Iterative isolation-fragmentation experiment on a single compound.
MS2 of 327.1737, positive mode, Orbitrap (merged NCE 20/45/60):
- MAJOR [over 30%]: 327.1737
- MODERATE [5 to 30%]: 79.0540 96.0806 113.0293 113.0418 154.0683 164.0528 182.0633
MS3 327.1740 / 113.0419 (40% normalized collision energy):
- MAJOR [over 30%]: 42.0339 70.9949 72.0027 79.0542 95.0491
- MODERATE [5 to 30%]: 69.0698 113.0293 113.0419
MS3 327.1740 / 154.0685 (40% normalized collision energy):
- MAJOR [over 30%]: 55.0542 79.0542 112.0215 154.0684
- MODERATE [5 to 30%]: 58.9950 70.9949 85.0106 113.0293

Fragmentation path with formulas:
C16H27N2O3S+, minus C8H15NO3 gives C8H12NS+
adduct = [M+H]+
formula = C16H26N2O3S
smiles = C1CN(C(=O)c2sc(C)nc2CC(C)C)CCC1(O)COC
